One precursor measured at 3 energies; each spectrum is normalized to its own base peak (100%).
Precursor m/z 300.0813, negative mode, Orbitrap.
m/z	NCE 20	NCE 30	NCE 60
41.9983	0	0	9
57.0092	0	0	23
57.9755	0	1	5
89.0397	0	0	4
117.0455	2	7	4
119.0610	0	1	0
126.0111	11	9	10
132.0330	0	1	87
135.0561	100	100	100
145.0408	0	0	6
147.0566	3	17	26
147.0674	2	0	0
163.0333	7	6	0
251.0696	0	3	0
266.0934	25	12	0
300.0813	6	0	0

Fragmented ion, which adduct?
[M-H]-
Peak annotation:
135.0561 C7H7N2O-; 57.0092 CHN2O-
Chemical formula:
C15H15N3O2S
Molecular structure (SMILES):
COc1ccccc1NC(=S)NNC(=O)c1ccccc1
